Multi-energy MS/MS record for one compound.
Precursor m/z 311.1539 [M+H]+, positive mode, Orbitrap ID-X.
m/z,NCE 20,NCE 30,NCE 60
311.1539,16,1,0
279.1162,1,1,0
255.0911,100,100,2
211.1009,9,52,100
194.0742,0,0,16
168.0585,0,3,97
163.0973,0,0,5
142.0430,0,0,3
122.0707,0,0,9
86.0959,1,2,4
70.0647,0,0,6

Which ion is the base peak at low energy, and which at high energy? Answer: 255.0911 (C10H15N4O2S+) and 211.1009 (C9H15N4S+), respectively.
{"fragments": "255.0911 C10H15N4O2S+, 211.1009 C9H15N4S+, 194.0742 C9H12N3S+, 168.0585 C7H10N3S+", "formula": "C14H22N4O2S", "smiles": "CSc1nccc(N2CCN(C(=O)OC(C)(C)C)CC2)n1"}
